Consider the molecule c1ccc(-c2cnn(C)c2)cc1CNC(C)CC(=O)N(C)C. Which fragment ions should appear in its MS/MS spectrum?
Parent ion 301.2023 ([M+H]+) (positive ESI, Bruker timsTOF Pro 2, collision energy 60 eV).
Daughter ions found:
peak_mz | 77.039 | 103.054 | 115.055 | 130.065 | 143.073 | 144.081 | 155.061 | 171.092
Abund | 145 | 995 | 346 | 488 | 192 | 229 | 1000 | 801
annotation | C6H5+ | - | C9H7+ | C9H8N+ | - | C10H10N+ | C10H7N2+ | C11H11N2+
Ion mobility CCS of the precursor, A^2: 179.6
